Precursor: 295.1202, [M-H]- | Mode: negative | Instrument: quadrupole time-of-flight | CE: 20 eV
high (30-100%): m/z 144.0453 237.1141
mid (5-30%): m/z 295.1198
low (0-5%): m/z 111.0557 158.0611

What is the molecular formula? C16H16N4O2
Annotate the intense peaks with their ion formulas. 237.1141 C14H13N4-; 144.0453 C9H6NO-
Compute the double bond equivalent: 11
Output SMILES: Cc1cc(NC(=O)COc2cnc3ccccc3c2)n(C)n1
Which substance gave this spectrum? N-(1,3-dimethyl-1H-pyrazol-5-yl)-2-(quinolin-3-yloxy)acetamide
